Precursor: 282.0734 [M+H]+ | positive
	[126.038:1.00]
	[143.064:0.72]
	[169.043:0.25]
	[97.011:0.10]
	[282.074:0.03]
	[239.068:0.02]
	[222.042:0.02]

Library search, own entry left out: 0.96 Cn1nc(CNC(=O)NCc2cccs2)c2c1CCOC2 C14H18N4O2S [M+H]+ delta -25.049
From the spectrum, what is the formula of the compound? C12H15N3OS2
Peak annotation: 169.043 C7H9N2OS+; 143.064 C6H11N2S+; 126.038 C6H8NS+; 97.011 C5H5S+
Output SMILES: CCc1nc(CNC(=O)NCc2ccsc2)cs1
Instrument: Bruker timsTOF Pro 2
CE: 20 eV
Collision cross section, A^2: 163.0
